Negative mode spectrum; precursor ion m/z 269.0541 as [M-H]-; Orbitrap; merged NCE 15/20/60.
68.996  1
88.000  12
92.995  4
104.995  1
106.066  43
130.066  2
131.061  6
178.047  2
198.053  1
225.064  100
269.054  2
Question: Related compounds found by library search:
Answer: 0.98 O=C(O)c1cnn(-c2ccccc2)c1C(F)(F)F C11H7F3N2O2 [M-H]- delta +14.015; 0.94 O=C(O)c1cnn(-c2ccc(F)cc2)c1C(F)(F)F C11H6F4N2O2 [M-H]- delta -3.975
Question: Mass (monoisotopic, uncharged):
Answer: 270.0616
Question: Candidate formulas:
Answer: C12H9F3N2O2 (-0.9 ppm), C13H13F2O2P (-2.8 ppm), C8H16FN2O3PS (+3.9 ppm), C15H11FN2S (-4.9 ppm), C9H10N4O6 (+5.0 ppm); 18 CHNOPSFCl formulas within 5 ppm
Question: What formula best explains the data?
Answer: C12H9F3N2O2
Question: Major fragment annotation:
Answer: 225.064 C11H8F3N2-
Question: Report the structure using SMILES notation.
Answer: c1c(C)cccc1-n1ncc(C(=O)O)c1C(F)(F)F
Question: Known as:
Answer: 1-(3-methylphenyl)-5-(trifluoromethyl)-1H-pyrazole-4-carboxylic acid
